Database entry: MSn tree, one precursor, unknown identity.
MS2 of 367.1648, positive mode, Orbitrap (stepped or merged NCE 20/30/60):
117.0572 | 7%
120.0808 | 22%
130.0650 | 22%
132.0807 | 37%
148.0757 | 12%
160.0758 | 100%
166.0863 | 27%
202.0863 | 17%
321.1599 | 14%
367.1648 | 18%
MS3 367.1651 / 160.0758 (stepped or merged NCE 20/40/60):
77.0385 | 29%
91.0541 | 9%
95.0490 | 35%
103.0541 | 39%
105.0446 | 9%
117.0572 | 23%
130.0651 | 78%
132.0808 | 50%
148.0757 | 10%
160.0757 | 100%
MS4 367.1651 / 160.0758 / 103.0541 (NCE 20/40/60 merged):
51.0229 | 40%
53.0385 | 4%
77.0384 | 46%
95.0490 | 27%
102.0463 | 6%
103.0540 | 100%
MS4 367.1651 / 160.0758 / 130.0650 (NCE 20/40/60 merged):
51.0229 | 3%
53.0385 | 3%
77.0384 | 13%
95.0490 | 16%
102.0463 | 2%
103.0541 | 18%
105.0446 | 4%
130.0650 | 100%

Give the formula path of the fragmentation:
C21H23N2O4+, minus C11H13NO3 gives C10H10NO+, minus C2H3NO gives C8H7+
C21H23N2O4+, minus C11H13NO3 gives C10H10NO+, minus CH2O gives C9H8N+
Question: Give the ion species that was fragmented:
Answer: [M+H]+
Question: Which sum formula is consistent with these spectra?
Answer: C21H22N2O4
Question: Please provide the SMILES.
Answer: C(=O)(CCn1ccc2cccc(OC)c21)NC(Cc1ccccc1)C(=O)O
Question: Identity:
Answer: EiM08-13459
